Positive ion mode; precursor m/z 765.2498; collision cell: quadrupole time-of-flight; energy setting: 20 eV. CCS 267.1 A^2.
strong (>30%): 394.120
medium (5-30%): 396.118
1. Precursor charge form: [2M+Na]+
2. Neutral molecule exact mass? 371.1304
3. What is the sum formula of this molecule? C19H21N3O3S
